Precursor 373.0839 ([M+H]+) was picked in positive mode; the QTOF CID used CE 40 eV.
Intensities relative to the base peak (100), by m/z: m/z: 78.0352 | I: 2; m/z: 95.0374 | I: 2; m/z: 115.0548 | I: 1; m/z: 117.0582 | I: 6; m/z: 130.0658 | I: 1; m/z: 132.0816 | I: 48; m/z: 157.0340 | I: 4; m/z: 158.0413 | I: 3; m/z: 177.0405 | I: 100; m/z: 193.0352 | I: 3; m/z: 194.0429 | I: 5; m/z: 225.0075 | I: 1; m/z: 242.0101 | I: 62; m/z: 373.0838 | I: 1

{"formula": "C16H15F3N2O3S", "groups": "aniline nitrogen, sulfonamide, benzene ring, pyridine, trifluoromethyl", "smiles": "O=S(=O)(c1ccc(OCC(F)(F)F)nc1)N1CCCc2ccccc21"}
